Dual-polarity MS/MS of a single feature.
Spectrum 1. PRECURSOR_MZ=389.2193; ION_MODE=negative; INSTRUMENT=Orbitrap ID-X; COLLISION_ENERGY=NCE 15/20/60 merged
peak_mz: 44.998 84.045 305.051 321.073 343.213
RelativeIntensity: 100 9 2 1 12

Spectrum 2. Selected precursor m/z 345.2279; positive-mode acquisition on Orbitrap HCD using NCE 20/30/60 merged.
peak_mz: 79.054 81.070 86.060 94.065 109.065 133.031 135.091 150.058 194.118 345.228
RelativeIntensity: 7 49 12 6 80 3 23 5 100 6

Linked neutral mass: 344.2211 from 389.2193 as [M+HCOO]-, 344.2206 from 345.2279 as [M+H]+
{"formula": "C19H28N4O2", "fragments": "from the [M+HCOO]- precursor, 343.213 C19H27N4O2-, 84.045 C4H6NO-", "smiles": "Cn1nc(C2CC2)cc1CNC(=O)C1CCCCC1N1CCCC1=O"}
